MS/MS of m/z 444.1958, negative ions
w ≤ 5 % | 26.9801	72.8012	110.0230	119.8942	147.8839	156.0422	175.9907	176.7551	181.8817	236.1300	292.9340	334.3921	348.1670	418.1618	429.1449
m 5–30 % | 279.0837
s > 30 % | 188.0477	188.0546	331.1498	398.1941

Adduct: [M+HCOO]-
Candidate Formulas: C21H31ClFNO3 (-0.1 ppm), C22H29N3O2S (-1.1 ppm), C17H24F3N7O (-4.6 ppm), C19H33N3O2S2 (-9.6 ppm); 77 CHNOPSFCl formulas within 10 ppm
Formula: C22H29N3O2S
Smiles: CC(C)C(=O)NCC1CCCN(C(=O)c2c(-n3cccc3)sc3c2CCC3)C1
Instrument: Bruker timsTOF Pro 2
Collision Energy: 40 eV
Ccs: 200.3
